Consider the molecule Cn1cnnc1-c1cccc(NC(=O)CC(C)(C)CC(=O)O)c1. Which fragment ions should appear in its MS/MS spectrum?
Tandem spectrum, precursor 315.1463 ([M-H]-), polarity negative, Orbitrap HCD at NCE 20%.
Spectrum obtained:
ion 315.1461: 999
ion 297.1367: 26
ion 271.1562: 205
ion 173.0829: 50
ion 141.0551: 60
